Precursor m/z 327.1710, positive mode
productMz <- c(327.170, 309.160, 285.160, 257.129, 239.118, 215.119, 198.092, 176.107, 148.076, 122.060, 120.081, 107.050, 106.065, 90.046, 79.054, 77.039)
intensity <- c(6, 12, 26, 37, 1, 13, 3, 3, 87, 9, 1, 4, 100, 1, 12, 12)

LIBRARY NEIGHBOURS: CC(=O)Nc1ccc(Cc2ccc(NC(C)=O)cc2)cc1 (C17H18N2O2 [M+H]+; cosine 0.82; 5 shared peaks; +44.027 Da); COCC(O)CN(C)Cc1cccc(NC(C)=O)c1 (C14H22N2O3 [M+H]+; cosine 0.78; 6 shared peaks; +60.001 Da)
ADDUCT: [M+H]+
NEUTRAL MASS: 326.1630
CANDIDATE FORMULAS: C19H22N2O3 (+2.1 ppm), C17H27O4P (-3.0 ppm), C14H23ClN6O (+4.7 ppm), C10H27N6O2PS (-5.1 ppm); 39 CHNOPSFCl formulas within 10 ppm
FORMULA: C19H22N2O3
FRAGMENTS: 285.160 C17H21N2O2+; 257.129 C15H17N2O2+; 215.119 C13H15N2O+; 148.076 C9H10NO+; 106.065 C7H8N+
SMILES: c1(OCc2cccc(NC(C)=O)c2)cccc(NC(=O)C(C)C)c1
INSTRUMENT: Bruker timsTOF Pro 2
COLLISION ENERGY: 20/40/60 eV combined
CCS: 174.9
